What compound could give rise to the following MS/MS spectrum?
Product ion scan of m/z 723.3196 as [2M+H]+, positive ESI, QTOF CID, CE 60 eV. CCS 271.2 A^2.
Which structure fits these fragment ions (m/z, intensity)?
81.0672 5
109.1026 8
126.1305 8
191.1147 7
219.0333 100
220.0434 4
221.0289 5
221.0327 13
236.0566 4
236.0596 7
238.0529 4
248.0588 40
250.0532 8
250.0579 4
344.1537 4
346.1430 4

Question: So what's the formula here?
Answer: C19H24ClN3O2
Question: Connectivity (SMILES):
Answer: CCCC1(O)CCN(C(=O)c2nc(-c3cccc(Cl)c3)[nH]c2C)CC1
